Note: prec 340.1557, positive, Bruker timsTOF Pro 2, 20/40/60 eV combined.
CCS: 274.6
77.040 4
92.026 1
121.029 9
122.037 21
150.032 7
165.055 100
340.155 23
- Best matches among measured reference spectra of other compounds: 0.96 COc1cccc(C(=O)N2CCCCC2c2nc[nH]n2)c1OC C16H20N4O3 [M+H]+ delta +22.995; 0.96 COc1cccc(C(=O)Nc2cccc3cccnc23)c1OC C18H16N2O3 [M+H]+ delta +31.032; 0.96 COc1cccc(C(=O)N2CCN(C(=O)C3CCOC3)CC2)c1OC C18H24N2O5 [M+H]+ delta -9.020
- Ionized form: [M+H]+
- Neutral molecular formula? C20H21NO4
- Assign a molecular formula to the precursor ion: C20H22NO4+
- 2D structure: COc1cccc(C(=O)N2CCC3(C2)OCc2ccccc23)c1OC
